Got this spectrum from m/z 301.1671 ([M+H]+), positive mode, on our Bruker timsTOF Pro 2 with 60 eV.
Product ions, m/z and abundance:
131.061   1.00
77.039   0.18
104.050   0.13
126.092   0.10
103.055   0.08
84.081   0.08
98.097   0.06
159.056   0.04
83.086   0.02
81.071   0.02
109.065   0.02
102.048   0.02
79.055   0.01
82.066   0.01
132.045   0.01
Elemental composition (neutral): C16H20N4O2. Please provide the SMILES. CC1(C)NC(=O)CCC1NC(=O)Cc1ccc2cn[nH]c2c1.
